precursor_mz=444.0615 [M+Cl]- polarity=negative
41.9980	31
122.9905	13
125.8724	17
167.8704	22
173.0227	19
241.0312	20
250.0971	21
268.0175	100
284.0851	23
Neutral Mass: 409.0919
Formula: C21H19N3O2S2
Diagnostic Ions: 41.9980 = cyanate
Groups: amide, lactam, benzene ring, pyridine, thiophene
Smiles: CC(C)N1C(=O)c2cccnc2Sc2cc(NC(=O)Cc3ccsc3)ccc21
Instrument: Orbitrap ID-X
Collision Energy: NCE 60
